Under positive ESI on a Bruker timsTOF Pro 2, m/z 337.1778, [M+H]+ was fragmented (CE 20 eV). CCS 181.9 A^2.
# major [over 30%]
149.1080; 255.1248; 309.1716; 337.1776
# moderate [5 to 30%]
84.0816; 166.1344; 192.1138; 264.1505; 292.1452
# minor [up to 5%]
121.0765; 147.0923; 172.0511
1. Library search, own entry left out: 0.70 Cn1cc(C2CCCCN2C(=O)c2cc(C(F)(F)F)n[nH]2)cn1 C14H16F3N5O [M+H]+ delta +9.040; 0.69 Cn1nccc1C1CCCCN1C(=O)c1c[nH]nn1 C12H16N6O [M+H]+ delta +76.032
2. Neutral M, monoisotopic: 336.1699
3. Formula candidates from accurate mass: C18H20N6O (+2.0 ppm), C17H33ClS2 (-2.1 ppm), C13H20F4N6 (+5.8 ppm), C15H30ClN2O2P (-8.4 ppm); 41 CHNOPSFCl formulas within 10 ppm
4. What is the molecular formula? C18H20N6O
5. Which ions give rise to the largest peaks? 255.1248 C14H15N4O+, 166.1344 C9H16N3+, 149.1080 C9H13N2+
6. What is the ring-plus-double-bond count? 12
7. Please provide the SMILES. Cn1nccc1C1CCCCN1C(=O)c1nn[nH]c1-c1ccccc1
8. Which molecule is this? 2-(1-methyl-1H-pyrazol-5-yl)-1-(5-phenyl-1H-1,2,3-triazole-4-carbonyl)piperidine
